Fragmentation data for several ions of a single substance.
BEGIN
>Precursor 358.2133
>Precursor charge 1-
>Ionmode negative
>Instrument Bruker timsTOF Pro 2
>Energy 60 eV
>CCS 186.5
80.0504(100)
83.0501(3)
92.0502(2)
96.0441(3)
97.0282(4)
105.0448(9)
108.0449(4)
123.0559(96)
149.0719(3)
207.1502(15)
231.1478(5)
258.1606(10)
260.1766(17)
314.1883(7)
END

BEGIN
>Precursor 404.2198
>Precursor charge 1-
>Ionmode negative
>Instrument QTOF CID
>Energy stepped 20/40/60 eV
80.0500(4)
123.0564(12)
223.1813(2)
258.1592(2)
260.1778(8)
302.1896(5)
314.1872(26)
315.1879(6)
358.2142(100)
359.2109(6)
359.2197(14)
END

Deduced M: 359.2206 from 358.2133 as [M-H]-, 359.2216 from 404.2198 as [M+HCOO]-.
Suggest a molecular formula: C20H29N3O3. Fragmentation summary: from the [M-H]- precursor, 260.1766 C15H22N3O-, 258.1606 C15H20N3O-, 207.1502 C12H19N2O-, 123.0559 C6H7N2O-, 80.0504 C5H6N-. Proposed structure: C1C(O)CC1C(=O)N1CC2(CCN(C(=O)c3[nH]ccc3C)CC2)CC1C. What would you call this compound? (1s,3s)-3-[3-methyl-8-(3-methyl-1H-pyrrole-2-carbonyl)-2,8-diazaspiro[4.5]decane-2-carbonyl]cyclobutan-1-ol.
